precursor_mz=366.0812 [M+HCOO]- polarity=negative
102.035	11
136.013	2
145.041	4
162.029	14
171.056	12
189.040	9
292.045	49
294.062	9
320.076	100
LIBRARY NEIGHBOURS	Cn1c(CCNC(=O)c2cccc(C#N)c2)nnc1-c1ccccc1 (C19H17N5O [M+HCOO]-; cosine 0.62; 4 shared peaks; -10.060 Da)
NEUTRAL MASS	321.0837
CANDIDATE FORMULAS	C14H10F3N5O (-2.3 ppm), C11H19F4NOS2 (-4.4 ppm), C9H21FNO6PS (+5.8 ppm), C12H18ClFN3O2P (+6.5 ppm); 68 CHNOPSFCl formulas within 10 ppm
FORMULA	C14H10F3N5O
NEUTRAL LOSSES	CH2O2 (formic acid from the adduct) to 320.076
NAME	3-[3-(trifluoromethyl)-5H,6H,7H,8H-[1,2,4]triazolo[4,3-a]pyrazine-7-carbonyl]benzonitrile
SMILES	N#Cc1cccc(C(=O)N2CCn3c(nnc3C(F)(F)F)C2)c1
INSTRUMENT	Bruker timsTOF Pro 2
COLLISION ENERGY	stepped 20/40/60 eV
CCS	177.7
